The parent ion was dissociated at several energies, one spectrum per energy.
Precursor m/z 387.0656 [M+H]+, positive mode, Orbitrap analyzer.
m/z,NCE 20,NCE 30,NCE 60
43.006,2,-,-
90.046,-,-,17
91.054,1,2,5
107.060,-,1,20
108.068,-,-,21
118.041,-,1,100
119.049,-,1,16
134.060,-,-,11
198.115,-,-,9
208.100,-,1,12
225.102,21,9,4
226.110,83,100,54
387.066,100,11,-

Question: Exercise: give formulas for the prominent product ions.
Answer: 226.110 C14H14N2O+; 225.102 C14H13N2O+; 208.100 C14H12N2+; 134.060 C8H8NO+; 119.049 C8H7O+; 108.068 C6H8N2+; 107.060 C6H7N2+; 90.046 C7H6+
Question: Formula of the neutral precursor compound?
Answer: C20H16Cl2N2O2
Question: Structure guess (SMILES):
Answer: O=C(NCc1ccccn1)c1ccc(COc2cc(Cl)ccc2Cl)cc1
Question: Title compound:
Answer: 4-[(2,5-dichlorophenoxy)methyl]-N-(pyridin-2-ylmethyl)benzamide
